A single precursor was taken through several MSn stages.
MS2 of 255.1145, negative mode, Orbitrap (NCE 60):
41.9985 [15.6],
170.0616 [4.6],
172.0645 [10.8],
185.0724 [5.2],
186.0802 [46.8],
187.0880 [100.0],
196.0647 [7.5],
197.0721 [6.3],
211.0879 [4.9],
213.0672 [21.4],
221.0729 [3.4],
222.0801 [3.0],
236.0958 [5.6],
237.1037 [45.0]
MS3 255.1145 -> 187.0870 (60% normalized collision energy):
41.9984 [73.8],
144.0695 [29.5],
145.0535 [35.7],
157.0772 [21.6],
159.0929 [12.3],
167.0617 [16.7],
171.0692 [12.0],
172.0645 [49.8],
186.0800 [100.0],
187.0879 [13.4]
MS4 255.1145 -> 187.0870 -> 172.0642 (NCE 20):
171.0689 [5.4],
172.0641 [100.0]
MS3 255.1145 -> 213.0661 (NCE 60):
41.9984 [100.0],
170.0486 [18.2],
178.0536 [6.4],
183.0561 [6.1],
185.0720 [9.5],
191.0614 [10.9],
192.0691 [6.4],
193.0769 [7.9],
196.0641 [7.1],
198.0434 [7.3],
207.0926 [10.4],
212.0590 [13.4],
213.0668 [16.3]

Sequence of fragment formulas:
C15H15N2O2- -(C4H4O)-> C11H11N2O- -(CH3)-> C10H8N2O-
C15H15N2O2- -(C3H6)-> C12H9N2O2-
Ionization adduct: [M-H]-
Predicted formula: C15H16N2O2
Structure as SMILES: Cc1cc2[nH]c(=O)cc(C)c2cc1NC(=O)C1CC1
